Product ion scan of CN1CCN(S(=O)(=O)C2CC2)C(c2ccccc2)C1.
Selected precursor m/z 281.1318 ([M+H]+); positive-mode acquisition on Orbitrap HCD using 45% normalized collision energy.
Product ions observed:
134.096 [100]; 146.096 [45]; 148.042 [44]; 133.088 [43]; 41.038 [18]; 132.081 [11]; 58.065 [11]; 44.049 [10]
